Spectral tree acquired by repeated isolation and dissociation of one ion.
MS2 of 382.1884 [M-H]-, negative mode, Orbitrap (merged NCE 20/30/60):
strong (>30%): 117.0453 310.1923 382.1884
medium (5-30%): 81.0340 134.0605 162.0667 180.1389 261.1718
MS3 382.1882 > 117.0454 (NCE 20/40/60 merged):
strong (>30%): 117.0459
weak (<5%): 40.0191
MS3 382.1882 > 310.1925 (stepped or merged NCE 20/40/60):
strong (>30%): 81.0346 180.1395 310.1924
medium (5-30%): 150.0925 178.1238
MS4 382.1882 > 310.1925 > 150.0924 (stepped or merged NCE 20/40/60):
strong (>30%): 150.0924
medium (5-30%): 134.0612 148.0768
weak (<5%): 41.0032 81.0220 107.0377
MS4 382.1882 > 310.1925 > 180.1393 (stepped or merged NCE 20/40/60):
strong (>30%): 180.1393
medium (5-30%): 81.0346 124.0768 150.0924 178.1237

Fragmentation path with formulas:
C20H24N5O3- -(C13H19N3O3)-> C7H5N2-
From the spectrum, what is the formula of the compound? C20H25N5O3
Elucidated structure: CC1CCCN(C(=O)C(Cc2cn(-c3cncc(C(=O)O)c3)nn2)C2CC2)C1
